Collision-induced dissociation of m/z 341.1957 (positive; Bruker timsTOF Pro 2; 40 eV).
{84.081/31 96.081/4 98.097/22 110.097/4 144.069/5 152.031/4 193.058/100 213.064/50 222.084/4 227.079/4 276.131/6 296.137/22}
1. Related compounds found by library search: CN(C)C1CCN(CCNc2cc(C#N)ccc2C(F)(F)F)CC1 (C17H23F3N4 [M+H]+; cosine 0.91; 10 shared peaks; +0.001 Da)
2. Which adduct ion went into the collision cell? [M+H]+
3. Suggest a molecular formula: C17H23F3N4
4. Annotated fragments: 296.137 C15H17F3N3+, 213.064 C10H8F3N2+, 193.058 C10H7F2N2+, 98.097 C6H12N+, 84.081 C5H10N+
5. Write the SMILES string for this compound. CN(C)C1CCN(CCNc2ccc(C(F)(F)F)c(C#N)c2)CC1
